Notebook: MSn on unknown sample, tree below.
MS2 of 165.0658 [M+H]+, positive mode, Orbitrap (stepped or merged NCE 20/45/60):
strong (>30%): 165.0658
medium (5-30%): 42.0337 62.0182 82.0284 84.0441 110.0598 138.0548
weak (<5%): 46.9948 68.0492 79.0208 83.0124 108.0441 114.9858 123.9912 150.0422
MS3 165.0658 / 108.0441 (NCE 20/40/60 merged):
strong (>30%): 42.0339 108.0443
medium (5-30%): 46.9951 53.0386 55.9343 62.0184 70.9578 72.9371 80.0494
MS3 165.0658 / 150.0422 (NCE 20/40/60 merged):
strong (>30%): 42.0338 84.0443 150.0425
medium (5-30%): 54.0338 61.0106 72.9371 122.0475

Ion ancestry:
C8H9N2O2+, minus C2H3NO gives C6H6NO+
C8H9N2O2+, minus CH3 gives C7H6N2O2+
{"formula": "C8H8N2O2", "np_class": "Alkaloids > Nicotinic acid alkaloids > Pyridine alkaloids", "name": "Ricinine", "smiles": "n1(C)ccc(OC)c(C#N)c1=O"}
